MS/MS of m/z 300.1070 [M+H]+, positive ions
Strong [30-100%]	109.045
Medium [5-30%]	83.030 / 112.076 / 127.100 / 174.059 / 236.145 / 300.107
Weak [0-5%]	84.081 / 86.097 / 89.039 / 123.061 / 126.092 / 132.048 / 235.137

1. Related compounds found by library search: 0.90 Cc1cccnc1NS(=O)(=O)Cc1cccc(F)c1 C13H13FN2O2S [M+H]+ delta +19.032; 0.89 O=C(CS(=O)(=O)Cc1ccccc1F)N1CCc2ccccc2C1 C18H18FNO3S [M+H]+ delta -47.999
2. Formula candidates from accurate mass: C14H16ClF2N3 (-1.2 ppm), C11H19F2NO4S (-1.9 ppm), C14H18FNO3S (+1.9 ppm), C12H20F3NS2 (+2.7 ppm), C14H13N5O3 (-7.1 ppm); 33 CHNOPSFCl formulas within 10 ppm
3. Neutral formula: C14H18FNO3S
4. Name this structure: 2-[(3-fluorophenyl)methanesulfonyl]-1-(piperidin-1-yl)ethan-1-one
5. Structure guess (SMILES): N1(C(=O)CS(=O)(=O)Cc2cccc(F)c2)CCCCC1
6. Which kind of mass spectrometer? Bruker timsTOF Pro 2
7. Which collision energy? stepped 20/40/60 eV
8. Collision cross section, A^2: 159.9
